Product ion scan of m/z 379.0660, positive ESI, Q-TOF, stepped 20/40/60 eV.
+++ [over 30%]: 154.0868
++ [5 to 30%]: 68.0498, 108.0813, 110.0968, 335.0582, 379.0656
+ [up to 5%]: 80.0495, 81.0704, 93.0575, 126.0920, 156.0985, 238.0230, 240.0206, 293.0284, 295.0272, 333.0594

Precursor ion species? [M+H]+
Note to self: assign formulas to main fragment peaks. 333.0594 C16H18BrN2O+; 238.0230 C11H13BrN+; 154.0868 C8H12NO2+; 126.0920 C7H12NO+; 110.0968 C7H12N+; 108.0813 C7H10N+; 80.0495 C5H6N+; 68.0498 C4H6N+
List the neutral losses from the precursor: CH2O2 (formic acid (or H2O + CO)) to 333.0594
Assigned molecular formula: C17H19BrN2O3
Rings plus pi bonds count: 9
Structural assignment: O=C(O)C1CCC(C(=O)N2CCc3ccc(Br)cc32)N1C1CC1
Library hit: 5-(6-bromo-2,3-dihydro-1H-indole-1-carbonyl)-1-cyclopropylpyrrolidine-2-carboxylic acid
